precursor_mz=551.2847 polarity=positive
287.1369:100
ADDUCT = [2M+Na]+
FORMULA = C14H20N2O3
FRAGMENTS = 287.1369 C14H20N2NaO3+
INSTRUMENT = Bruker timsTOF Pro 2
COLLISION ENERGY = stepped 20/40/60 eV
CCS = 222.7
